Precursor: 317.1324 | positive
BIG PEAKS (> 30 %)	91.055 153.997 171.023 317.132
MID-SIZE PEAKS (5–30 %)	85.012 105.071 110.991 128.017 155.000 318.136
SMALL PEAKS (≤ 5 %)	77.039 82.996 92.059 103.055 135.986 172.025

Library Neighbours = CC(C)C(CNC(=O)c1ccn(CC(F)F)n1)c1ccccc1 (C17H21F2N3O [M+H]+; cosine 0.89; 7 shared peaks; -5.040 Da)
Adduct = [M+H]+
Formula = C17H20N2O2S
Precursor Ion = C17H21N2O2S+
Smiles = CC(C)(CNC(=O)c1cc(C(N)=O)cs1)Cc1ccccc1
Instrument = Bruker timsTOF Pro 2
Collision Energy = 20/40/60 eV combined
Ccs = 171.8
